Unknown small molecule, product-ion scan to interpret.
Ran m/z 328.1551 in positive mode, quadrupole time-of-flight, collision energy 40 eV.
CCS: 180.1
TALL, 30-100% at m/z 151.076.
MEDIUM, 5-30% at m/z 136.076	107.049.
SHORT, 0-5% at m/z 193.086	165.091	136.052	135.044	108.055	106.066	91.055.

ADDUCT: [M+H]+
PRECURSOR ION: C19H22NO4+
FRAGMENTS: 151.076 C9H11O2+; 136.076 C8H10NO+; 108.055 C7H8O+; 107.049 C7H7O+
FORMULA: C19H21NO4
RDBE: 10
SMILES: COc1ccc(CCC(=O)N2CCOc3ccccc32)cc1OC
NAME: 1-(3,4-dihydro-2H-1,4-benzoxazin-4-yl)-3-(3,4-dimethoxyphenyl)propan-1-one
